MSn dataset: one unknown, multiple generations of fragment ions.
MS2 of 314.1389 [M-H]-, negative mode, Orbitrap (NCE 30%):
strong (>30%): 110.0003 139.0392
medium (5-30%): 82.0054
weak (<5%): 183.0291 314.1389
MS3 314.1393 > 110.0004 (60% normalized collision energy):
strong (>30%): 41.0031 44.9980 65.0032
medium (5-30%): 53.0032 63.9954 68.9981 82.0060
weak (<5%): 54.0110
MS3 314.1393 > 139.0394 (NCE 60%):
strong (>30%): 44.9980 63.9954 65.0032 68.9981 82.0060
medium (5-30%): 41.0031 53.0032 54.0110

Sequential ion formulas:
C18H20NO4- -(C13H18NO)-> C5H2O3-
C18H20NO4- -(C11H13NO)-> C7H7O3-
FORMULA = C18H21NO4
SMILES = c1cc(NC(=O)c2cc(=O)c(OCC)co2)ccc1CCCC
